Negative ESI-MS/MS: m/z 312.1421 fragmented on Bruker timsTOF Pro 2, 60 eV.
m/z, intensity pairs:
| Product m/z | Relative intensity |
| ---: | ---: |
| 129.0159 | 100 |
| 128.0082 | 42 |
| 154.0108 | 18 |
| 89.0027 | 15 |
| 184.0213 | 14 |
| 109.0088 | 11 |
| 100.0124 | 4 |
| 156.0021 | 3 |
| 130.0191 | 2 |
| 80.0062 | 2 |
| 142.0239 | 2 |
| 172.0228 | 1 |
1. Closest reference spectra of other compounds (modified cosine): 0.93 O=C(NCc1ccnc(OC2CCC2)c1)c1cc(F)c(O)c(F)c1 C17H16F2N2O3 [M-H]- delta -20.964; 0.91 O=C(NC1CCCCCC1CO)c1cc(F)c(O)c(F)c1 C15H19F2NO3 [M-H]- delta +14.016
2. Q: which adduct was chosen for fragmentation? [M-H]-
3. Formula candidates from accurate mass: C16H21F2NO3 (+1.4 ppm), C13H26Cl2FN3 (+1.9 ppm), C14H23F4NS (+2.1 ppm), C13H28ClNO3S (+4.9 ppm), C11H24FN3O4S (+7.1 ppm); 28 CHNOPSFCl formulas within 10 ppm
4. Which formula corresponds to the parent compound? C16H21F2NO3
5. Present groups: amide, phenol, alcohol, benzene ring, aryl fluoride
6. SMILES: C(CNC(=O)c1cc(F)c(O)c(F)c1)CC1CCCCC1O
